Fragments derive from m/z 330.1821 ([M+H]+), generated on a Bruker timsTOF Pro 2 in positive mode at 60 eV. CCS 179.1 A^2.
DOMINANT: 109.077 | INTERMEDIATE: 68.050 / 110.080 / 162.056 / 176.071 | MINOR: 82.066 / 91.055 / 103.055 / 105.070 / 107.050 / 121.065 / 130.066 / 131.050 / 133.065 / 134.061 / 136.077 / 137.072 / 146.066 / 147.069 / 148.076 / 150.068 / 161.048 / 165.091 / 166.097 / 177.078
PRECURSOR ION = C18H24N3O3+
FRAGMENTS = 176.071 C10H10NO2+; 162.056 C9H8NO2+; 137.072 C7H9N2O+; 109.077 C6H9N2+; 68.050 C4H6N+
FORMULA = C18H23N3O3
RDBE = 9
SMILES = COc1cc2c(cc1OC)CN(C(=O)Cc1cn(C)nc1C)CC2
